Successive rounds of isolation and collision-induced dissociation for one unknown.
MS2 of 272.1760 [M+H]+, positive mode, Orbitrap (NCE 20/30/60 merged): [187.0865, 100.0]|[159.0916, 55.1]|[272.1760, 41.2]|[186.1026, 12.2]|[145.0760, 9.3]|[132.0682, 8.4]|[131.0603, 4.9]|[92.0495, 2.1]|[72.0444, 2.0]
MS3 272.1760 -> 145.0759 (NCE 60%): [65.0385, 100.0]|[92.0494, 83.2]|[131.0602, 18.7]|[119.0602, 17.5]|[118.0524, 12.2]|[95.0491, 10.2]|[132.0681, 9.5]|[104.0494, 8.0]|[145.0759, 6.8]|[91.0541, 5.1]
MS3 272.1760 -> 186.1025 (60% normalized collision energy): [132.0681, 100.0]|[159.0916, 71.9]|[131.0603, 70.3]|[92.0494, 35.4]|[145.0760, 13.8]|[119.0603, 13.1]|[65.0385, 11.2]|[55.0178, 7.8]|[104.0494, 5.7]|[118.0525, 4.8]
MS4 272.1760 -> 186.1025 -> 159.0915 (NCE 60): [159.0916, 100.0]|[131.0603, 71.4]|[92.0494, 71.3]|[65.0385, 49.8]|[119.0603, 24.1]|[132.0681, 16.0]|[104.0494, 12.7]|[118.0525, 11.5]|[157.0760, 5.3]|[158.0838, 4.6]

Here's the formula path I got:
C16H22N3O+ -(C7H13NO)-> C9H9N2+
C16H22N3O+ -(C5H10O)-> C11H12N3+ -(CHN)-> C10H11N2+
Best-fit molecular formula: C16H21N3O. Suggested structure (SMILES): O=C(CCCc1nc2ccccc2[nH]1)NC1CCCC1.
